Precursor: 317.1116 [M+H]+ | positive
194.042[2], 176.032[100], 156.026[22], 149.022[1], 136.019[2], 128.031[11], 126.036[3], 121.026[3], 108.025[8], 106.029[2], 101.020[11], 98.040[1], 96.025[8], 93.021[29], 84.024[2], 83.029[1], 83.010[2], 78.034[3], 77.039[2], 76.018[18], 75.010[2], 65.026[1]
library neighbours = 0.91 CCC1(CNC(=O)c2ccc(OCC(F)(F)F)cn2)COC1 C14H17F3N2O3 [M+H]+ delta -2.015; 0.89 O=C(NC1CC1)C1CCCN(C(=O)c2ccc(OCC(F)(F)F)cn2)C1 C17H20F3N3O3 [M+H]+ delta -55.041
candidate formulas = C9H21FN4O3S2 (+1.3 ppm), C14H15F3N2O3 (+2.7 ppm), C12H17F5N2S (+3.4 ppm), C14H18F2N2O2S (-4.4 ppm), C9H16ClF3N6O (+5.4 ppm); 60 CHNOPSFCl formulas within 10 ppm
formula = C14H15F3N2O3
groups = amide, alcohol, pyridine, pyrrolidine, trifluoromethyl
smiles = O=C(c1ccc(OCC(F)(F)F)cn1)N1CC(O)C2(CC2)C1
instrument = Bruker timsTOF Pro 2
collision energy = 60 eV
ccs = 170.2
